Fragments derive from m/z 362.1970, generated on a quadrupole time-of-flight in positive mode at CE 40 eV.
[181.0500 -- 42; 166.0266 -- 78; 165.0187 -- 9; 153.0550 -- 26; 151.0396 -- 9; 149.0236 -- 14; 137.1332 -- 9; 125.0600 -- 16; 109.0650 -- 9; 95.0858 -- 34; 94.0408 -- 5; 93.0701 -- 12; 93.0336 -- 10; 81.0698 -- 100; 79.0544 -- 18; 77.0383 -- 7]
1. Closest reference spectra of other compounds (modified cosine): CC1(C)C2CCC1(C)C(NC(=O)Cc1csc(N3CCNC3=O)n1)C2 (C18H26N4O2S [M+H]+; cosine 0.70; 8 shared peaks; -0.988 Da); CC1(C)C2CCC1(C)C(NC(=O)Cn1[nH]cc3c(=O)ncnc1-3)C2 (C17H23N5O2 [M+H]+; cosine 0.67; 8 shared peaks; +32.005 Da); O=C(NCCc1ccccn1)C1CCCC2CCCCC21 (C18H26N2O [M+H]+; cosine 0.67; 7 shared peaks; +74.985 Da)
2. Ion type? [M+H]+
3. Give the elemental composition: C20H27NO5
4. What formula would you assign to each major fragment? 181.0500 C9H9O4+; 153.0550 C8H9O3+; 149.0236 C8H5O3+; 125.0600 C7H9O2+; 95.0858 C7H11+; 93.0701 C7H9+; 81.0698 C6H9+; 79.0544 C6H7+
5. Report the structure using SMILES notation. COc1cc(C(=O)OC2CC3CC(C2C)C3(C)C)ccc1OCC(N)=O
6. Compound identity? 2,6,6-trimethylbicyclo[3.1.1]heptan-3-yl 4-(carbamoylmethoxy)-3-methoxybenzoate
